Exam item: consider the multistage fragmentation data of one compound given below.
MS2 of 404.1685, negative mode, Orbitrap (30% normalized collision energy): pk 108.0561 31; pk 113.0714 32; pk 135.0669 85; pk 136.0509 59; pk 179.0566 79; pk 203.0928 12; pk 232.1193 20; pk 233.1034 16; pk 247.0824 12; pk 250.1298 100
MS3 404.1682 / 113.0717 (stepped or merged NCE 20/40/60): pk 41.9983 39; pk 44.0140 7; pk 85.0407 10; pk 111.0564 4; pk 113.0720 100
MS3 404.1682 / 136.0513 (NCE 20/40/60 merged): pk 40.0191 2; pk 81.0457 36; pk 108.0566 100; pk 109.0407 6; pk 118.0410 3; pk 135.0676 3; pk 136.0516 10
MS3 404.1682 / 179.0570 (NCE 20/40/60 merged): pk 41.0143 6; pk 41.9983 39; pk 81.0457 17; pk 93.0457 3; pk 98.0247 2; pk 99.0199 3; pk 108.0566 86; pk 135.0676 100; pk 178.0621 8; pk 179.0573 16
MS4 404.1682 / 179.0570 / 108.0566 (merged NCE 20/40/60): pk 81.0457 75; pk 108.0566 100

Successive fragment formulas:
C17H22N7O5-, minus C12H13N5O4 gives C5H9N2O-
C17H22N7O5-, minus C11H16N4O4 gives C6H6N3O-
C17H22N7O5-, minus C10H15N3O3 gives C7H7N4O2-, minus C2HNO2 gives C5H6N3-
Question: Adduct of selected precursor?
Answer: [M-H]-
Question: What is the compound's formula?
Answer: C17H23N7O5
Question: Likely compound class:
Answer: Carboxylic acids and derivatives / Amino acids, peptides, and analogues
Question: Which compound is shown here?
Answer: Taltirelin
Question: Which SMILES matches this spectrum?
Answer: CN1C(=O)CC(C(=O)NC(Cc2cnc[nH]2)C(=O)N2CCCC2C(N)=O)NC1=O
